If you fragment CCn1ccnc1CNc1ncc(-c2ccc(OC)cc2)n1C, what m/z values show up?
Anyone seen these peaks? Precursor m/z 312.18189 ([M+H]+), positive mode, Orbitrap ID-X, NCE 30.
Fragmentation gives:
312.18219:158[C17H22N5O+] 253.13384:41 216.11324:999[C12H14N3O+] 203.10507:48[C11H13N3O+] 163.05361:45 110.08366:22[C6H10N2+] 109.07587:615[C6H9N2+] 101.10716:75 97.07587:454[C5H9N2+]
